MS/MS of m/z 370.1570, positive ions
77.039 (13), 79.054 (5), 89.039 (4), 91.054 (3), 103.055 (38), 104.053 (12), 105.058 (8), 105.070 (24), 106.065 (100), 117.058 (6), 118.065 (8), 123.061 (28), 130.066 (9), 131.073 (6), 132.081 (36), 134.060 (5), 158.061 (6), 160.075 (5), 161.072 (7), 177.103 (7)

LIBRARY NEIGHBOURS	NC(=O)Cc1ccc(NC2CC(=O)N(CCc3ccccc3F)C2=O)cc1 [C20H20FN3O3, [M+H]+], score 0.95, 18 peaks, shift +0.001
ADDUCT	[M+H]+
CANDIDATE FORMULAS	C20H20FN3O3 (+2.3 ppm), C19H25ClFNO3 (-2.6 ppm), C14H25ClFN3O5 (+8.3 ppm), C25H20FNO (-8.6 ppm); 76 CHNOPSFCl formulas within 10 ppm
FORMULA	C20H20FN3O3
PRECURSOR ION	C20H21FN3O3+
FRAGMENTS	132.081 C9H10N+, 123.061 C8H8F+, 106.065 C7H8N+, 105.070 C8H9+, 103.055 C8H7+
DIAGNOSTIC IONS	77.039 = phenyl
GROUPS	amide, imide, aniline nitrogen, benzene ring, aryl fluoride
SMILES	NC(=O)Cc1ccc(NC2CC(=O)N(CCc3ccc(F)cc3)C2=O)cc1
INSTRUMENT	Bruker timsTOF Pro 2
COLLISION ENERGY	60 eV
CCS	188.6
